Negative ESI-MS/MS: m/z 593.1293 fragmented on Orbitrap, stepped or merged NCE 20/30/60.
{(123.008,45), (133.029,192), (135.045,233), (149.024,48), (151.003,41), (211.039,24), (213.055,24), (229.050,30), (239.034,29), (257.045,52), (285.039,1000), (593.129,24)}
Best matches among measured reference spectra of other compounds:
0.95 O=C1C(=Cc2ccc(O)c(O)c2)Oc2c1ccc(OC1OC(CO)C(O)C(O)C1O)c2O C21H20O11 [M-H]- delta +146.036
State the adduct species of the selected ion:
[M-H]-
Predicted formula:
C30H26O13
Ion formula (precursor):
C30H25O13-
Moieties:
ester, phenol, alcohol, glycoside, benzene ring
Predicted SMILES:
O=C(C=Cc1ccc(O)cc1)OCC1OC(Oc2ccc3c(=O)cc(-c4ccc(O)c(O)c4)oc3c2O)C(O)C(O)C1O
